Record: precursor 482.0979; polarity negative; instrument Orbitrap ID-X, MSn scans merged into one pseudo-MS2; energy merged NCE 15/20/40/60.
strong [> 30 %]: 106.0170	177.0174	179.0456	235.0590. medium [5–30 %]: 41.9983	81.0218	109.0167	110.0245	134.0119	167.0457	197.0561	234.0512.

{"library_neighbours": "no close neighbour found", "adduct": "[M-H]-", "formula": "C24H19F2N3O4S", "precursor_ion": "C24H18F2N3O4S-", "fragments": "134.0119 C6H2N2O2-; 110.0245 C5H4NO2-; 109.0167 C5H3NO2-; 106.0170 C5H2N2O-; 41.9983 CNO-", "groups": "lactam, thioether, benzene ring, pyridine, morpholine, aryl fluoride", "smiles": "O=C1c2c(O)c(=O)ccn2N(C2c3ccccc3SCc3c2ccc(F)c3F)C2COCCN12", "name": "Baloxavir"}
